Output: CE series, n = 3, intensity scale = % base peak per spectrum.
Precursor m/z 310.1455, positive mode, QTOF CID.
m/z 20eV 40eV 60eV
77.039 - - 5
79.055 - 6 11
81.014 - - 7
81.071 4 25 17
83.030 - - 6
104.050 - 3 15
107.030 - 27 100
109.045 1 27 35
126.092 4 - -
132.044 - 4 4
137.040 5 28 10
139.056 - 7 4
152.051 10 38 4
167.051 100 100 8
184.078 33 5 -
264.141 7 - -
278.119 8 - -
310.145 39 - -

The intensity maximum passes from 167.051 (C9H8FO2+) at low energy to 107.030 (C7H4F+) at high energy.
Adduct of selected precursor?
[M+H]+
Which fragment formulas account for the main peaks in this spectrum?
184.078 C9H11FNO2+, 167.051 C9H8FO2+, 152.051 C8H7FNO+, 137.040 C8H6FO+, 109.045 C7H6F+, 107.030 C7H4F+, 104.050 C7H6N+, 81.071 C6H9+
Which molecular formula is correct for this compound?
C16H20FNO4
Please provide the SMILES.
COCc1cc(C(=O)NC2CCC(C(=O)O)CC2)ccc1F
